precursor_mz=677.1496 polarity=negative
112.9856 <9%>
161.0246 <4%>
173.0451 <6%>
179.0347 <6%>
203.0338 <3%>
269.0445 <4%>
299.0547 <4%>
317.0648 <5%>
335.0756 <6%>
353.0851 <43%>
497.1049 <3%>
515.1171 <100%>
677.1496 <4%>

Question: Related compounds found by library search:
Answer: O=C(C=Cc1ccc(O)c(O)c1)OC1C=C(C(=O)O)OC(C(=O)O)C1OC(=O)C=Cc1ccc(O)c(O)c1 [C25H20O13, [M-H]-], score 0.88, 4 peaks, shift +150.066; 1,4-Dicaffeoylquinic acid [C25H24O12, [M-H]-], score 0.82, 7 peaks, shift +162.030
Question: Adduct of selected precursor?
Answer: [M-H]-
Question: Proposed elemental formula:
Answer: C34H30O15
Question: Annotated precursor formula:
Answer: C34H29O15-
Question: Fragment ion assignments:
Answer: 515.1171 C25H23O12-, 353.0851 C16H17O9-, 335.0756 C16H15O8-, 317.0648 C16H13O7-, 299.0547 C16H11O6-, 269.0445 C15H9O5-, 179.0347 C9H7O4-, 173.0451 C7H9O5-
Question: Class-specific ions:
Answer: 179.0347 = caffeate
Question: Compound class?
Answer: Organooxygen compounds / Alcohols and polyols
Question: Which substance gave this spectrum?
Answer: 3,4,5-tricaffeoylquinic acid
Question: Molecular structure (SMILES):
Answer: O=C(C=Cc1ccc(O)c(O)c1)OC1CC(O)(C(=O)O)CC(OC(=O)C=Cc2ccc(O)c(O)c2)C1OC(=O)C=Cc1ccc(O)c(O)c1
Question: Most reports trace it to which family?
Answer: Asteraceae
Question: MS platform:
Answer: Orbitrap ID-X
Question: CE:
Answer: NCE 20%
